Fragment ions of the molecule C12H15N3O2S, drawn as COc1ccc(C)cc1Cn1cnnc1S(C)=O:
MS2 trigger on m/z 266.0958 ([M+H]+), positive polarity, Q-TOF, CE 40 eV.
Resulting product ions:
77.0398 9 C6H5+
79.0558 12 C6H7+
103.0550 15 C8H7+
105.0708 100 C8H9+
107.0859 9 C8H11+
135.0815 37 C9H11O+
Collision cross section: 235.1
